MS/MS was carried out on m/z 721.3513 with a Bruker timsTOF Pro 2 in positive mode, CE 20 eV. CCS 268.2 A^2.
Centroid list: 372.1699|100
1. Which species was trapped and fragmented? [2M+Na]+
2. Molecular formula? C18H24FN3O3
3. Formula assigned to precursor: C36H48F2N6NaO6+
4. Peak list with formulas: 372.1699 C18H24FN3NaO3+
